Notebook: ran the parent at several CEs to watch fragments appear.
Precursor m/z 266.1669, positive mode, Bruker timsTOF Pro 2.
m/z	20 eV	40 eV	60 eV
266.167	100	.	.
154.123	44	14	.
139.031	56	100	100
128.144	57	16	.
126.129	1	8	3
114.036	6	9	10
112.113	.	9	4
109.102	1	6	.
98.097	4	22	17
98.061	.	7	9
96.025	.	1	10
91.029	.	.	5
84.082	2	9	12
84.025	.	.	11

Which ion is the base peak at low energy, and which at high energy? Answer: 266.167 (C14H21FN3O+) and 139.031 (C6H4FN2O+), respectively.
Adduct: [M+H]+
Fragments: 154.123 C9H16NO+, 139.031 C6H4FN2O+, 128.144 C8H18N+, 98.097 C6H12N+, 84.082 C5H10N+
Formula: C14H20FN3O
Smiles: CCC1CCCN(C(=O)Nc2ccncc2F)CC1
